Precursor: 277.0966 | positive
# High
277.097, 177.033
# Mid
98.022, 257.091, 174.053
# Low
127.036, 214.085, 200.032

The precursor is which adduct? [M+H]+. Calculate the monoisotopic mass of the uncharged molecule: 276.0886. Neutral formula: C12H12F4N2O. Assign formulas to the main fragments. 257.091 C12H12F3N2O+; 177.033 C8H5F4+; 98.022 C2H3F3N+. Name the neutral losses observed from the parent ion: FH (hydrogen fluoride) to 257.091. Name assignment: 3-(prop-2-en-1-yl)-1-[2,2,2-trifluoro-1-(4-fluorophenyl)ethyl]urea. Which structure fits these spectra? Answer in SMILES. C=CCNC(=O)NC(c1ccc(F)cc1)C(F)(F)F. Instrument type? Bruker timsTOF Pro 2. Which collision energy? 20 eV. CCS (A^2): 153.9.
